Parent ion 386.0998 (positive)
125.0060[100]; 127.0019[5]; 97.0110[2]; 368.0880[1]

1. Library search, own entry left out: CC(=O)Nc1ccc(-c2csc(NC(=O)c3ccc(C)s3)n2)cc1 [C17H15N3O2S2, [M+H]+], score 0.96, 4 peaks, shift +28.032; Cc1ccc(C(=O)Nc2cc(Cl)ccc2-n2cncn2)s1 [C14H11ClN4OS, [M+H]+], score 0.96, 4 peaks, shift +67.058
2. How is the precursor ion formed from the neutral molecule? [M+H]+
3. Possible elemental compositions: C19H19N3O2S2 (+1.7 ppm), C18H24ClNO2S2 (-3.1 ppm), C14H25FNO4PS2 (-5.6 ppm), C12H17F6NO6 (-9.0 ppm); 153 CHNOPSFCl formulas within 10 ppm
4. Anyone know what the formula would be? C19H19N3O2S2
5. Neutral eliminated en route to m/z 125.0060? C13H15N3OS
6. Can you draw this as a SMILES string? CC(=O)NCCc1ccc(-c2csc(NC(=O)c3ccc(C)s3)n2)cc1
7. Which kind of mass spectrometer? Bruker timsTOF Pro 2
8. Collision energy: 40 eV
9. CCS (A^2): 200.1
